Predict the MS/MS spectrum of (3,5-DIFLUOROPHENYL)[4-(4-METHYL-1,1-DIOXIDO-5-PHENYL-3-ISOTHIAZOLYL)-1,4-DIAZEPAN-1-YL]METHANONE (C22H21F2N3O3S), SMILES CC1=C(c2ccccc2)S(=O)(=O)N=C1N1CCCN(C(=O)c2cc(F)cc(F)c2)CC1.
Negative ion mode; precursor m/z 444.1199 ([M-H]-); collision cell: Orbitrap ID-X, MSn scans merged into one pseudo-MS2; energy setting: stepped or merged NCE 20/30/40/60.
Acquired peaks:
Peak m/z = 41.998 67.030 93.015 115.055 156.026 220.043 247.054 380.159
int = 0.19 0.23 0.04 0.19 0.12 0.40 1.00 0.14
ann = [CNO-] [C3H3N2-] [C6H2F-] [C9H7-] [C7H4F2NO-] [C11H10NO2S-] [C12H11N2O2S-] [C22H20F2N3O-]
